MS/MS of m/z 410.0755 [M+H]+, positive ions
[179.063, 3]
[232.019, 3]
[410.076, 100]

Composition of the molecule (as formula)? C18H20ClN3O2S2. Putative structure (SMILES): Cc1nn(CCNS(=O)(=O)c2cccc(Cl)c2C)c(C)c1-c1ccsc1. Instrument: Orbitrap ID-X. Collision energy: NCE 20%.
